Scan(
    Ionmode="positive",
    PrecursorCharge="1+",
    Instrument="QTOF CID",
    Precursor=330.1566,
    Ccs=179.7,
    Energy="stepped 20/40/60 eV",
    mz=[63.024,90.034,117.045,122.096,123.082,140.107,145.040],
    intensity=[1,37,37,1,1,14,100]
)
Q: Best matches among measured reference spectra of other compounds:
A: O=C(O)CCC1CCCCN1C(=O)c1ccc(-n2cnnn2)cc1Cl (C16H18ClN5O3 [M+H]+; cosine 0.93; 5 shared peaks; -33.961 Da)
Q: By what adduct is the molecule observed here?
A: [M+H]+
Q: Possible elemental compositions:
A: C11H22F3N5OS (-1.2 ppm), C10H25Cl2N7O (-1.3 ppm), C16H19N5O3 (+1.6 ppm), C14H21F2N5S (+2.3 ppm), C11H17F2N9O (-9.4 ppm); 40 CHNOPSFCl formulas within 10 ppm
Q: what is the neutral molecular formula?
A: C16H19N5O3
Q: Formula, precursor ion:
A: C16H20N5O3+
Q: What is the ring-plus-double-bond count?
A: 10
Q: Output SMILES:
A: O=C(O)CCC1CCCCN1C(=O)c1cccc(-n2cnnn2)c1
Q: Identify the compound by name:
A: 3-{1-[3-(1H-1,2,3,4-tetrazol-1-yl)benzoyl]piperidin-2-yl}propanoic acid
